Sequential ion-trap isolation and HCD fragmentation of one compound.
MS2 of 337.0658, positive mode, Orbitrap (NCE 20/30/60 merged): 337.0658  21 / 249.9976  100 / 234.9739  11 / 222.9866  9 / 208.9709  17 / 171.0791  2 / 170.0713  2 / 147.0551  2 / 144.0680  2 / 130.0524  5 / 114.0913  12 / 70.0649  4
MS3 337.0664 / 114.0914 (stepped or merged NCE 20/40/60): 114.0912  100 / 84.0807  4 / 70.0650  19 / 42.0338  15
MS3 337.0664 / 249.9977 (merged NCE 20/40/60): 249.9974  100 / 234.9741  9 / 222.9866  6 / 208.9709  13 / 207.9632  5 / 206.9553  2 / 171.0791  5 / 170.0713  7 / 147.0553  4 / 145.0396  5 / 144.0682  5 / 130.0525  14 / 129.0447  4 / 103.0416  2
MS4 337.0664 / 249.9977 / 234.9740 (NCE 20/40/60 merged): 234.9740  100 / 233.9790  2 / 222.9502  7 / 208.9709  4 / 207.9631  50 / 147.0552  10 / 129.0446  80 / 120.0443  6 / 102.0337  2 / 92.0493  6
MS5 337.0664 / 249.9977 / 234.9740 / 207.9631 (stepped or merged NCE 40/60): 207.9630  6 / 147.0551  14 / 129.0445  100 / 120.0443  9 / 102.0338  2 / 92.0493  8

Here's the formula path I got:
C14H18BrN4O+, minus C8H6BrN3 gives C6H12NO+
C14H18BrN4O+, minus C4H9NO gives C10H9BrN3+, minus CH3 gives C9H6BrN3+, minus CHN gives C8H5BrN2+
1. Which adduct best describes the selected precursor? [M+H]+
2. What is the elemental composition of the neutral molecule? C14H17BrN4O
3. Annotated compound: 5-bromo-N-[2-(morpholin-4-yl)ethyl]-1,7-naphthyridin-8-amine
4. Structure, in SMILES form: N1(CCNc2ncc(Br)c3cccnc23)CCOCC1
